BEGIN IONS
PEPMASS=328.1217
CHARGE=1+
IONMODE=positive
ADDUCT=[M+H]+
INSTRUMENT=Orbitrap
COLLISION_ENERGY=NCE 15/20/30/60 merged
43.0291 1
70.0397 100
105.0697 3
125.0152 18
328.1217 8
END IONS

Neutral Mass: 327.1138
Precursor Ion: C18H19ClN3O+
Fragments: 125.0152 C7H6Cl+; 105.0697 C8H9+; 70.0397 C2H4N3+
Diagnostic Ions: 125.0152 = chlorobenzyl
Formula: C18H18ClN3O
Rdbe: 11
Class: Phenylpropanoids and polyketides > Linear 1,3-diarylpropanoids
Groups: alcohol; benzene ring; aryl chloride
Name: Brassinazole
Smiles: c1cc(CC(n2cncn2)C(C)(O)c2ccccc2)ccc1Cl
